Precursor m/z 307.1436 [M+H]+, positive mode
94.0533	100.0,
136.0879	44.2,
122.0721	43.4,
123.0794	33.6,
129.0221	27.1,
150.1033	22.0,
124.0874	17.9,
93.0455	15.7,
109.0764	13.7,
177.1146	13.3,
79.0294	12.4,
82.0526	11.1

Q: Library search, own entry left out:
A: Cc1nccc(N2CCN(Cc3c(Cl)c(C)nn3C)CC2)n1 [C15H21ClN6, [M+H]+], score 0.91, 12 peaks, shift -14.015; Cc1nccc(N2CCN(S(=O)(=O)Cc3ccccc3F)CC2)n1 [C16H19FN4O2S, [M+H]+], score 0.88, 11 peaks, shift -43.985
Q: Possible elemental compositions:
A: C14H19ClN6 (+1.1 ppm), C13H24Cl2N4 (-4.8 ppm), C8H21ClF2N6O2 (-6.3 ppm); 34 CHNOPSFCl formulas within 10 ppm
Q: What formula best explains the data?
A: C14H19ClN6
Q: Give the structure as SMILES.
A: C1CN(c2ccnc(C)n2)CCN1Cc1c(Cl)cnn1C
Q: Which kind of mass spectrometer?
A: Bruker timsTOF Pro 2
Q: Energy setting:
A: 60 eV
Q: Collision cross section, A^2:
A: 176.9
